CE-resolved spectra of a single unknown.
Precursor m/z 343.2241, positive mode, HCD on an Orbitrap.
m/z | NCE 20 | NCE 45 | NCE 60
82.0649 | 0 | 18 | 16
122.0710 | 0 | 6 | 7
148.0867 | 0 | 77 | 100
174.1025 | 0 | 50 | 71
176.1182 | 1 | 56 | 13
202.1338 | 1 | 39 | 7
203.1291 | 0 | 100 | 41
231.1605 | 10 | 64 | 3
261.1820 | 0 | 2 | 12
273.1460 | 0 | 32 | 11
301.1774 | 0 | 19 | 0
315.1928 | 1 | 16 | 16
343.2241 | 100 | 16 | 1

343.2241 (C18H27N6O+) rules the low-energy spectrum, and 148.0867 (C8H10N3+) rules the high-energy one.
1. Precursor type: [M+H]+
2. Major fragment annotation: 315.1928 C16H23N6O+, 301.1774 C15H21N6O+, 273.1460 C13H17N6O+, 261.1820 C13H21N6+, 231.1605 C13H19N4+, 203.1291 C11H15N4+, 202.1338 C12H16N3+, 176.1182 C10H14N3+
3. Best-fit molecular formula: C18H26N6O
4. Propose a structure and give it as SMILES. CC(C)c1noc(CN2CCN(c3cc(C4CCC4)ncn3)CC2)n1
